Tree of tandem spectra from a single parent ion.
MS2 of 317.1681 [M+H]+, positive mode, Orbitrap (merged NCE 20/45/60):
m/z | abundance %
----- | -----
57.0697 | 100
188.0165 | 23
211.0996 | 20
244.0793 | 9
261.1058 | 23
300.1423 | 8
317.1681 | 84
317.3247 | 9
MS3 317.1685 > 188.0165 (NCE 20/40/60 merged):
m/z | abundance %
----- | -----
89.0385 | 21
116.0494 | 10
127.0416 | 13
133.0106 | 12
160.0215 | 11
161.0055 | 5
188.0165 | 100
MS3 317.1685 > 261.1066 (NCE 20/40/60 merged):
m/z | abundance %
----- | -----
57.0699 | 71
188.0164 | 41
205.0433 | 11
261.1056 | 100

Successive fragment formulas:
C18H25N2OS+ -(C8H19N)-> C10H6NOS+
C18H25N2OS+ -(C4H8)-> C14H17N2OS+
formula	C18H24N2OS
class	Phenylpropanes
smiles	CC(C)(C)c1cc(C=C(C#N)C(N)=S)cc(C(C)(C)C)c1O
name	Tyrphostin AG 879
